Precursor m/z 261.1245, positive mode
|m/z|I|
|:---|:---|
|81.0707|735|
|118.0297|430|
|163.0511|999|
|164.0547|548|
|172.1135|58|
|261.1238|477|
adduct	[M+H-CH3OH]+
formula	C15H20N2O4
smiles	COC1CCCCC1OC(=O)c1cccc(NC(N)=O)c1
instrument	Bruker timsTOF Pro 2
collision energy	stepped 20/40 eV
ccs	160.6
